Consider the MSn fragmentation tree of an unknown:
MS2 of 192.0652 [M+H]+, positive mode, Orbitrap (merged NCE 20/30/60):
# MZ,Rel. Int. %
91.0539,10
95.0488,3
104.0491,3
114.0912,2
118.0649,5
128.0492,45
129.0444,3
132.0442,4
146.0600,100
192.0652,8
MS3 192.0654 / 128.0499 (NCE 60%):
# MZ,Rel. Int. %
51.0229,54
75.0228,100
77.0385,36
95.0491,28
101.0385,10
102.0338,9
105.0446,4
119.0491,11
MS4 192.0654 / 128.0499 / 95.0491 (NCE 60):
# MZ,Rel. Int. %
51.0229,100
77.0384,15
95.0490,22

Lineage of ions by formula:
C10H10NO3+, minus CH4O3 gives C9H6N+
{"formula": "C10H9NO3", "class": "Organoheterocyclic compounds / Quinolines and derivatives", "name": "2-oxo-1,2,3,4-tetrahydroquinoline-4-carboxylic acid", "smiles": "O=C1CC(C(=O)O)c2ccccc2N1"}
